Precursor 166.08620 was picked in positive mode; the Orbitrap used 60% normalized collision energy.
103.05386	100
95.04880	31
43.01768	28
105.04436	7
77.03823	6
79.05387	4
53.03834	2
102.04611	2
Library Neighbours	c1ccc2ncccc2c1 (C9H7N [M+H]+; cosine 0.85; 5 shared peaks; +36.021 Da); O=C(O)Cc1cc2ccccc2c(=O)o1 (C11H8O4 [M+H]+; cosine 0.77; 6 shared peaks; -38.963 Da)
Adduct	[M+H]+
Candidate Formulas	C9H11NO2 (-0.3 ppm), C4H12ClN5 (+4.8 ppm)
Formula	C9H11NO2
Fragments	103.05386 C8H7+; 77.03823 C6H5+; 43.01768 C2H3O+
Diagnostic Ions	77.03823 = phenyl
Class	Carboxylic acids and derivatives
Smiles	c1ccc(C(C)(N)C(=O)O)cc1
